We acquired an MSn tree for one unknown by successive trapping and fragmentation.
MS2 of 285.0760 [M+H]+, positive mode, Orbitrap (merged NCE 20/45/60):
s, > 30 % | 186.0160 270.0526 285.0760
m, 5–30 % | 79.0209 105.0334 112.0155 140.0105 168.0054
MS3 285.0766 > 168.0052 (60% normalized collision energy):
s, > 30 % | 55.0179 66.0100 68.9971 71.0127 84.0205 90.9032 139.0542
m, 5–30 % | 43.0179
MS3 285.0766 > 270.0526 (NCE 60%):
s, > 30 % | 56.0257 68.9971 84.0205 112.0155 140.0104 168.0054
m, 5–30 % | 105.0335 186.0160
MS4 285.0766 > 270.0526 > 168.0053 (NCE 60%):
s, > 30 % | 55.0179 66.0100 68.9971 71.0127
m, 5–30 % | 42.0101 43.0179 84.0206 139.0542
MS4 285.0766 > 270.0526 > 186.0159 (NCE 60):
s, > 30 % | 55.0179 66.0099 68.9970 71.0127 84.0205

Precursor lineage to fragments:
C16H13O5+ -(CH3)-> C15H10O5+
{"formula": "C16H12O5", "np_class": "Shikimates and Phenylpropanoids / Flavonoids", "smiles": "COc1c(O)cc2oc(-c3ccccc3)cc(=O)c2c1O", "name": "Oroxylin A", "reported_from": "Scutellaria baicalensis, Scutellaria lateriflora, Gomphrena martiana, Scutellaria viscidula and 23 more"}
